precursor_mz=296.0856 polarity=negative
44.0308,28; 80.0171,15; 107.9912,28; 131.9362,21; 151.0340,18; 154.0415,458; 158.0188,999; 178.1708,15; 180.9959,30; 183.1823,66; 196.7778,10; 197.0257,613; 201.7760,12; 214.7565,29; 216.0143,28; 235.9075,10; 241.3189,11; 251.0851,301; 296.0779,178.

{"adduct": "[M-H]-", "candidate_formulas": "C13H13F2N3O3 (+1.3 ppm), C14H20NO2PS (-7.9 ppm), C21H12FN (-8.4 ppm), C15H20ClNOS (-8.5 ppm); 34 CHNOPSFCl formulas within 10 ppm", "formula": "C13H13F2N3O3", "precursor_ion": "C13H12F2N3O3-", "smiles": "n1(C)cc(NC(=O)c2ccc(OC)c(OC(F)F)c2)cn1", "instrument": "Bruker timsTOF Pro 2", "collision_energy": "20/40/60 eV combined", "ccs": "186.5"}
